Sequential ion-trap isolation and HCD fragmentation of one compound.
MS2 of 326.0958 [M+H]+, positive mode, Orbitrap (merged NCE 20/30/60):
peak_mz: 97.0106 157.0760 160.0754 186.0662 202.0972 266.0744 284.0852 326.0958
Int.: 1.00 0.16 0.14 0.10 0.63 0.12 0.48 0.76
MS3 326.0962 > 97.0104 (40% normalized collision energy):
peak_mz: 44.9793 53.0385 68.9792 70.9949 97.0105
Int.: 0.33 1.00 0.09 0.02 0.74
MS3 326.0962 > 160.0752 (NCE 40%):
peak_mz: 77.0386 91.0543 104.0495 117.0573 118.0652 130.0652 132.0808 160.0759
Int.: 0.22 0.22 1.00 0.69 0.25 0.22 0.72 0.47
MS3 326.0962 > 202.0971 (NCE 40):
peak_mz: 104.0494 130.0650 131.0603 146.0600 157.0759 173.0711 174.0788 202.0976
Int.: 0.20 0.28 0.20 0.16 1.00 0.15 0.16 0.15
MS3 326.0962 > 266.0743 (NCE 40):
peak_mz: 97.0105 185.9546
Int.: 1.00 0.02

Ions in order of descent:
C17H16N3O2S+ -(C12H11N3O2)-> C5H5S+
C17H16N3O2S+ -(C7H6N2OS)-> C10H10NO+
C17H16N3O2S+ -(C6H4OS)-> C11H12N3O+
C17H16N3O2S+ -(C2H4O2)-> C15H12N3S+
Question: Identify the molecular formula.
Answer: C17H15N3O2S
Question: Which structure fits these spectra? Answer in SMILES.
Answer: C1(=O)CC(c2noc(Cc3cccs3)n2)CN1c1ccccc1
